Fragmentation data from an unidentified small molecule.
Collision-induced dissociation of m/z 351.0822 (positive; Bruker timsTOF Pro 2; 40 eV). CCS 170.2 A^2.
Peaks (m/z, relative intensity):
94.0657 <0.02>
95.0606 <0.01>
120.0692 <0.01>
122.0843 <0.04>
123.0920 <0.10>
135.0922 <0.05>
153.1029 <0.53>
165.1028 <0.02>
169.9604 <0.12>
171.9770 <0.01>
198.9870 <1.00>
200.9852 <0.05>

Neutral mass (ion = [M+H]+): 351.0822 - 1.0073 = 350.0749 Da.
Elemental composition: C15H19BrN4O, +2.0 ppm, RDBE 8.
Fragments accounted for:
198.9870 C7H8BrN2+, loss of C8H12N2O
169.9604 C6H5BrN+, loss of C9H15N3O
153.1029 C8H13N2O+, loss of C7H7BrN2
135.0922 C8H11N2+, loss of C7H9BrN2O
123.0920 C7H11N2+, loss of C8H9BrN2O
122.0843 C7H10N2+, loss of C8H10BrN2O
Cleavage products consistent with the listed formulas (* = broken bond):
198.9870 *CNc1cc(C)c(Br)cn1
169.9604 *c1cc(C)c(Br)cn1
153.1029 *C1CCOC1c1ccnn1C
123.0920 *CNc1cc(C)c(*)cn1
Annotation: Cc1cc(NCC2CCOC2c2ccnn2C)ncc1Br, C15H19BrN4O
